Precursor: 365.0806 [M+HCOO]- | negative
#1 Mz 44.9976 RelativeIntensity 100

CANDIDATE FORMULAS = C18H12F4O (-0.1 ppm), C10H14ClF5N4 (-1.0 ppm), C18H13ClN4 (-1.5 ppm); 39 CHNOPSFCl formulas within 5 ppm
FORMULA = C18H13ClN4
SMILES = Cc1nnc(-c2ccc(Cl)cc2)c2cn(-c3ccccc3)nc12
INSTRUMENT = Orbitrap ID-X
COLLISION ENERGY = NCE 20
